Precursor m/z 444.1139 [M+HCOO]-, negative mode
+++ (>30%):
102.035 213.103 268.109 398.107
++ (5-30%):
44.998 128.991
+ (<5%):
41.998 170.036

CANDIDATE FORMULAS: C21H19ClFN3O2 (+1.8 ppm), C13H20ClF6N3O2 (+2.2 ppm), C13H17F4N5O5 (-2.2 ppm), C16H19F2N5O3S (-4.9 ppm); 77 CHNOPSFCl formulas within 5 ppm
FORMULA: C21H19ClFN3O2
FRAGMENTS: 398.107 C21H18ClFN3O2-, 268.109 C15H14N3O2-, 213.103 C13H13N2O-, 128.991 C6H3ClF-
RDBE: 13
GROUPS: amide; benzene ring; aryl fluoride; aryl chloride
SMILES: n1(C2CCCC2)nc(CNC(=O)c2c(F)cccc2Cl)c2ccccc2c1=O
INSTRUMENT: Orbitrap ID-X, MSn scans merged into one pseudo-MS2
COLLISION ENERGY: merged NCE 15/20/40/60
